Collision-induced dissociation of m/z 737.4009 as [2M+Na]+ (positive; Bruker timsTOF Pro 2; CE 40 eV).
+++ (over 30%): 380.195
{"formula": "C20H27N3O3", "precursor_ion": "C40H54N6NaO6+", "fragments": "380.195 C20H27N3NaO3+"}
